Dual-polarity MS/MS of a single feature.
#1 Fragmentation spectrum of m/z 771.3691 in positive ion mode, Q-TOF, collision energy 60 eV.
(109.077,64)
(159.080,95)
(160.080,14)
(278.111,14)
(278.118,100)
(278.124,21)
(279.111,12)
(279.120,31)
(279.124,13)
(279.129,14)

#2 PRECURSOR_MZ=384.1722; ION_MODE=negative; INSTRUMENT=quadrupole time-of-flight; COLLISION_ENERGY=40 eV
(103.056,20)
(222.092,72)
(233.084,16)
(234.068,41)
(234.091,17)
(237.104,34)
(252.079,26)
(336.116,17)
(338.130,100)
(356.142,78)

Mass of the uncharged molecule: 385.1809 from 771.3691 as [2M+H]+; 385.1795 from 384.1722 as [M-H]-.
{"formula": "C24H23N3O2", "fragments": "from the [2M+H]+ precursor, 279.111 C17H15N2O2+; 278.118 C18H16NO2+; 159.080 C11H11O+; 109.077 C6H9N2+", "smiles": "O=C(Nc1ccccc1C(=O)NCc1cccnc1)c1ccc(C2CCC2)cc1"}
